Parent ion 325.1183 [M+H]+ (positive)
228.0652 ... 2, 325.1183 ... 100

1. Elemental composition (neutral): C18H16N2O4
2. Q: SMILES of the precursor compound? COc1cc(=O)n(-c2ccccc2)cc1C(=O)NCc1ccco1
3. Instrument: Orbitrap ID-X
4. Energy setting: 20% (normalized)
